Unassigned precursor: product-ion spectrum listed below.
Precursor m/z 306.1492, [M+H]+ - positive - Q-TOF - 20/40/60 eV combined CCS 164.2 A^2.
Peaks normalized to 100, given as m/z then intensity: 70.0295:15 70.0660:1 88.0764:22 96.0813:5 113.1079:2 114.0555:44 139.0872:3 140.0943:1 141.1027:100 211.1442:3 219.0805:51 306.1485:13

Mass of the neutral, [M+H]+ basis: 306.1492 - 1.0073 = 305.1419 Da
29 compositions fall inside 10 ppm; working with C12H23N3O4S (+3.3 ppm; RDBE 3).
Fragment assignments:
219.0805 C8H15N2O3S+, loss of morpholine (C4H9NO)
141.1027 C7H13N2O+, loss of C5H11NO3S
114.0555 C5H8NO2+, loss of C7H16N2O2S
96.0813 C6H10N+, loss of C6H14N2O4S
88.0764 C4H10NO+, loss of C8H14N2O3S
70.0295 C3H4NO+, loss of C9H20N2O3S
Candidate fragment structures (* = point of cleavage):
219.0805 *C(=O)N1CCCCC1CNS(C)(=O)=O
141.1027 *NCC1CCCCN1C(*)=O
114.0555 *C(=O)N1CCOCC1
96.0813 *CC1CCCCN1*
Result: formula C12H23N3O4S, SMILES CS(=O)(=O)NCC1CCCCN1C(=O)N1CCOCC1
Note: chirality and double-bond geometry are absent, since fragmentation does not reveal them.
